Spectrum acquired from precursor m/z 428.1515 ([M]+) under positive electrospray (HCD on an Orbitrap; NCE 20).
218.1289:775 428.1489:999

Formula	C21H24N4O4S
Rdbe	12
